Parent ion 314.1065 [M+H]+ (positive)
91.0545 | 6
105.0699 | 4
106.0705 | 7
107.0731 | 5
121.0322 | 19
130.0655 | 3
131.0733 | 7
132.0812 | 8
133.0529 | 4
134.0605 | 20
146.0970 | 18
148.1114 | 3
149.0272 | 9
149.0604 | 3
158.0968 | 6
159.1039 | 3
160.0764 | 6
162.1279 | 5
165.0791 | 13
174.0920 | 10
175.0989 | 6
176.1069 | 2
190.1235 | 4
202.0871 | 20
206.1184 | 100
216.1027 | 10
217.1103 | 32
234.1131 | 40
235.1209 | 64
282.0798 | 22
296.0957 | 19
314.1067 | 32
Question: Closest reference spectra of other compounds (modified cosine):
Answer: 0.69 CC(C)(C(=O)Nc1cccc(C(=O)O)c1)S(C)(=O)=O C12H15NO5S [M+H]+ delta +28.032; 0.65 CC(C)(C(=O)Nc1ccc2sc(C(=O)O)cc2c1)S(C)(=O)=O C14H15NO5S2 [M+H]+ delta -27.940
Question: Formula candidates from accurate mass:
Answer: C7H17ClFN9S (-2.5 ppm), C14H19NO5S (+2.7 ppm), C16H16N3O2P (+3.9 ppm), C12H16FN5O2S (-5.3 ppm), C11H17F2NO7 (+6.1 ppm); 44 CHNOPSFCl formulas within 10 ppm
Question: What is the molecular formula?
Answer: C14H19NO5S
Question: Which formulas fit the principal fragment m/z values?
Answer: 282.0798 C13H16NO4S+; 235.1209 C13H17NO3+; 234.1131 C13H16NO3+; 217.1103 C13H15NO2+; 206.1184 C12H16NO2+
Question: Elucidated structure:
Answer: COC(=O)c1ccc(NC(=O)C(C)(C)S(C)(=O)=O)cc1C
Question: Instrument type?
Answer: Bruker timsTOF Pro 2
Question: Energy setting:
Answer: stepped 20/40/60 eV
Question: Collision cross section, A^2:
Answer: 175.7
